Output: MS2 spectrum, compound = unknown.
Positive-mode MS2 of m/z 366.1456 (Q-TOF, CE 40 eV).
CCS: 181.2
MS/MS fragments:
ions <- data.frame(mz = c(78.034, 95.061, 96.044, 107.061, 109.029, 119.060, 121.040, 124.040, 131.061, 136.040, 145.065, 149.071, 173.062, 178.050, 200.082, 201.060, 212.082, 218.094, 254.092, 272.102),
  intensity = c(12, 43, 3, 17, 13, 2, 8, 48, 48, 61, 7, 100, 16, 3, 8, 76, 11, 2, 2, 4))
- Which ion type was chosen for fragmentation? [M+H]+
- Predicted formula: C20H19N3O4
- Tentative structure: O=C(CCNC(=O)c1occc1COc1ccccc1)Nc1ccccn1
- Known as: 3-{[3-(phenoxymethyl)furan-2-yl]formamido}-N-(pyridin-2-yl)propanamide
